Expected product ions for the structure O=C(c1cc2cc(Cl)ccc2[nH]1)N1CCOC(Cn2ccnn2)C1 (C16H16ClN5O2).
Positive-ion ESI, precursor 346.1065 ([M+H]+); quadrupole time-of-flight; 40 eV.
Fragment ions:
MZ | Abund | label
195.0886 | 22 | 
178.0059 | 1000 | C9H5ClNO+
169.1088 | 34 | C7H13N4O+
164.0268 | 34 | 
150.0109 | 216 | C8H5ClN+
123.0000 | 89 | 
100.0762 | 57 | C5H10NO+
CCS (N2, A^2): 184.2
